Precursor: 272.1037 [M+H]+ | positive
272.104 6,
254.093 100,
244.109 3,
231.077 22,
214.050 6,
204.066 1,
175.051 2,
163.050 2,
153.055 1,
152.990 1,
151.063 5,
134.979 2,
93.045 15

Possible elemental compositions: C7H19ClN5O2P (-0.2 ppm), C9H16F3N3OS (-0.7 ppm), C6H15ClFN7O2 (+1.6 ppm), C14H13N3O3 (+2.7 ppm); 11 CHNOPSFCl formulas within 5 ppm
Proposed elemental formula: C14H13N3O3
Write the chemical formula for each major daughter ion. 254.093 C14H12N3O2+; 151.063 C8H9NO2+; 93.045 C5H5N2+
How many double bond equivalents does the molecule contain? 10
Identify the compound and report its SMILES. Cc1nccc(C(=O)Nc2ccc3c(c2)OCCO3)n1
Instrument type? Orbitrap ID-X
Which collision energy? NCE 30%
